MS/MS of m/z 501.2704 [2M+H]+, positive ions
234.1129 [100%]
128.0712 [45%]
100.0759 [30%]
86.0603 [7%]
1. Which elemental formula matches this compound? C13H18N2O3
2. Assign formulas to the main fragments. 234.1129 C13H16NO3+; 128.0712 C6H10NO2+; 100.0759 C5H10NO+
3. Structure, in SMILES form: NCc1ccc(OCC(=O)N2CCOCC2)cc1
4. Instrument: Bruker timsTOF Pro 2
5. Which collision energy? stepped 20/40/60 eV
6. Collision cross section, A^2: 220.1
